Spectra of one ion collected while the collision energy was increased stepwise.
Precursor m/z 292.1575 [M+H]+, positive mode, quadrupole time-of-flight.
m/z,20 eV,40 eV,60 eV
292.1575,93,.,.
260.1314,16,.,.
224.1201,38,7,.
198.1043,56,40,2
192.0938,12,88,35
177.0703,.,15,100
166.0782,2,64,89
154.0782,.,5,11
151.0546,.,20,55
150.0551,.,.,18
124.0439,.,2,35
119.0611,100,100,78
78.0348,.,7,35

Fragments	260.1314 C13H15FN5+; 224.1201 C11H15FN3O+; 198.1043 C9H13FN3O+; 192.0938 C10H11FN3+; 166.0782 C8H9FN3+; 154.0782 C7H9FN3+; 124.0439 C6H5FN2+
Formula	C14H18FN5O
Smiles	CCc1ncnc(N2CC(OC)CC2c2ncc[nH]2)c1F
